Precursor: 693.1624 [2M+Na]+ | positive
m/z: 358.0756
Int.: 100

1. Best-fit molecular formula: C16H18ClN3OS
2. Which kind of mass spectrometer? Bruker timsTOF Pro 2
3. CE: 40 eV
4. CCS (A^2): 244.5
